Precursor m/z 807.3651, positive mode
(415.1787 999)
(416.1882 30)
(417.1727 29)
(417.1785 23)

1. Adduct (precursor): [2M+Na]+
2. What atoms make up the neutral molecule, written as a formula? C19H28N4O3S
3. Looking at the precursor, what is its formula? C38H56N8NaO6S2+
4. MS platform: Bruker timsTOF Pro 2
5. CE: 40 eV
6. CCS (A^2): 282.4
